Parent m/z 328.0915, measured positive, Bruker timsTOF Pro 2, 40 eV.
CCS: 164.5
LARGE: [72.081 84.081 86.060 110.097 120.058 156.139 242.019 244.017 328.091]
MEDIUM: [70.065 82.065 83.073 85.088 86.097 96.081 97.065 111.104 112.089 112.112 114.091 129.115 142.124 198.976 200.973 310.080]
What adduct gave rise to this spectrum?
[M+H]+
Formula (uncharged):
C15H22BrNO2
Structure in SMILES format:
CC(O)C1CCCN(CCOc2ccccc2Br)C1
